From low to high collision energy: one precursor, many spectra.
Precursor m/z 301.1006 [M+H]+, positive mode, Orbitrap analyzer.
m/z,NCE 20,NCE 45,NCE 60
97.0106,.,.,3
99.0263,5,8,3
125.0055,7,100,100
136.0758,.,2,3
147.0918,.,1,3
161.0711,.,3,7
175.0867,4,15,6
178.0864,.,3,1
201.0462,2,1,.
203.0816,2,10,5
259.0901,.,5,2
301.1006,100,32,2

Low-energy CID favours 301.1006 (C16H17N2O2S+), whereas high-energy CID favours 125.0055 (C6H5OS+).
1. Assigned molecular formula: C16H16N2O2S
2. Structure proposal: Cc1ccsc1C(=O)Nc1ccc2c(c1)CCC(=O)N2C
